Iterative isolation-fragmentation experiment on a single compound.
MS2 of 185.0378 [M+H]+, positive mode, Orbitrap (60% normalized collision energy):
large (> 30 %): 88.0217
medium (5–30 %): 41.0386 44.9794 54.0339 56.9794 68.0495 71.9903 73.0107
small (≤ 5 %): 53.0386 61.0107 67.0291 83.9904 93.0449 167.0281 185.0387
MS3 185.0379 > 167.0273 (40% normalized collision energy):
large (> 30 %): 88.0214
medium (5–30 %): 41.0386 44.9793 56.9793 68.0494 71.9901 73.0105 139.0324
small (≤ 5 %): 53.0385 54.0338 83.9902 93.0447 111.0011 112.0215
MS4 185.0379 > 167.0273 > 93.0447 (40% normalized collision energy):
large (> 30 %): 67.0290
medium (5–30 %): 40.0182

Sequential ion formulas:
C7H9N2O2S+ -(H2O)-> C7H7N2OS+
{"formula": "C7H8N2O2S", "name": "2-(cyclopropylamino)-1,3-thiazole-4-carboxylic acid", "smiles": "O=C(O)c1csc(NC2CC2)n1"}
